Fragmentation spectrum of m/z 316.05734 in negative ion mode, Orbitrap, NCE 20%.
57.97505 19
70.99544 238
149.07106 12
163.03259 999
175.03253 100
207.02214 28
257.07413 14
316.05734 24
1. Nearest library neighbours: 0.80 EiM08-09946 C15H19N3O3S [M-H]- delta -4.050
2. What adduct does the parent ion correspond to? [M-H]-
3. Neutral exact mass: 317.0657
4. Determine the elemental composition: C15H15N3OS2
5. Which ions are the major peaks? 175.03253 C9H7N2S-, 163.03259 C8H7N2S-
6. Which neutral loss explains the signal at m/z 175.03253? C6H7NOS
7. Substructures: amide, thiophene, thiazole
8. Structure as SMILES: Cc1nc(-n2cccc2)sc1C(=O)NCCc1ccsc1
